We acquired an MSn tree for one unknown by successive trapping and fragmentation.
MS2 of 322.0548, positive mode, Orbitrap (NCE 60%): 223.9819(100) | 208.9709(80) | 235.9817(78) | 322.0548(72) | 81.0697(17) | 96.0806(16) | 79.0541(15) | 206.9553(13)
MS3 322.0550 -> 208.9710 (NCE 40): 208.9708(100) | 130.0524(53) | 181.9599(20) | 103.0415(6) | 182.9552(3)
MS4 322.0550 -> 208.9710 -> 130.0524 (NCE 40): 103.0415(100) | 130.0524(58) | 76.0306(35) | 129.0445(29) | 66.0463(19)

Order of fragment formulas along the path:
C14H17BrN3O+ -(C6H11NO)-> C8H6BrN2+ -(Br)-> C8H6N2+
adduct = [M+H]+
formula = C14H16BrN3O
smiles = C1CCN(c2ncnc3ccc(Br)cc23)CC1CO
name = [1-(6-bromoquinazolin-4-yl)piperidin-3-yl]methanol
